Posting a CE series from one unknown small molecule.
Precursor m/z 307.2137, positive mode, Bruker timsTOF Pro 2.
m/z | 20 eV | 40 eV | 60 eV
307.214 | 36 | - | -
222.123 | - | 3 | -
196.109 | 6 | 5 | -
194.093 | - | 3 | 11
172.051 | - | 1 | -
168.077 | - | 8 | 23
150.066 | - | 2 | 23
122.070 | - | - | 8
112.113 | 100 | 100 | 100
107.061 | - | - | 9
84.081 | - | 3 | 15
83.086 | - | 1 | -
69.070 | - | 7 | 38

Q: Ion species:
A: [M+H]+
Q: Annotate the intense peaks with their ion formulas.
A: 194.093 C9H12N3O2+, 168.077 C7H10N3O2+, 150.066 C7H8N3O+, 112.113 C7H14N+, 84.081 C5H10N+, 69.070 C5H9+
Q: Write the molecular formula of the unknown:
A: C16H26N4O2
Q: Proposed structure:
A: CCOC(=O)c1cnc(N(C)C2CCN(C)C(C)C2)nc1C
Q: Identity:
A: ethyl 2-[(1,2-dimethylpiperidin-4-yl)(methyl)amino]-4-methylpyrimidine-5-carboxylate
